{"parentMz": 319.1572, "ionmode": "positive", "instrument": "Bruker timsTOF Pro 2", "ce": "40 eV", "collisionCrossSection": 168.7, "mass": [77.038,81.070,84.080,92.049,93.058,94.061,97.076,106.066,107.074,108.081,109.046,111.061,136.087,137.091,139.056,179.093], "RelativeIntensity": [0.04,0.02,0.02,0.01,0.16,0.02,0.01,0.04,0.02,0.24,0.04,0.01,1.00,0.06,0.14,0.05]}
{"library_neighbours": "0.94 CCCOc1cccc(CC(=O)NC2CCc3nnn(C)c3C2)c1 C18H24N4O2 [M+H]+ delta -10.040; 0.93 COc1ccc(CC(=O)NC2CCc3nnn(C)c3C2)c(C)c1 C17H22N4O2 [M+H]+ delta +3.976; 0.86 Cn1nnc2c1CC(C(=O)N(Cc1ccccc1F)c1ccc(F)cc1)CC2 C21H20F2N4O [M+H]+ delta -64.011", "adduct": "[M+H]+", "formula": "C16H19FN4O2", "precursor_ion": "C16H20FN4O2+", "rdbe": "9", "groups": "amide; methoxy; benzene ring; aryl fluoride", "smiles": "c12nnn(C)c1CC(NC(=O)Cc1cc(F)ccc1OC)CC2"}
